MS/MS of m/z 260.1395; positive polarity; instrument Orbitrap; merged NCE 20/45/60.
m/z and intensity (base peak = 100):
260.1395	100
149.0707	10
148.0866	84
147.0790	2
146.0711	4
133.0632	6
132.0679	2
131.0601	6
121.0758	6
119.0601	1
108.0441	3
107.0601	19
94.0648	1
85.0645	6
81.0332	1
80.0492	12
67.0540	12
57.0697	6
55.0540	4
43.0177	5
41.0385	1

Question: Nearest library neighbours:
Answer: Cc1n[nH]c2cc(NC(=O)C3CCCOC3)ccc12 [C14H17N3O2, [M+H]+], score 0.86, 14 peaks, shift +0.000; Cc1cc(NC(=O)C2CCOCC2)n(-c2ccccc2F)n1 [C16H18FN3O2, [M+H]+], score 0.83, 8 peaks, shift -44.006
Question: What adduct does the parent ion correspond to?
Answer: [M+H]+
Question: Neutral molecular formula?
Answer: C14H17N3O2
Question: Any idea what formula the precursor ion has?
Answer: C14H18N3O2+
Question: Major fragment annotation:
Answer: 148.0866 C8H10N3+; 133.0632 C7H7N3+; 80.0492 C5H6N+; 67.0540 C5H7+; 57.0697 C4H9+
Question: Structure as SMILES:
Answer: Cc1[nH]nc2cc(NC(=O)C3CCOCC3)ccc12
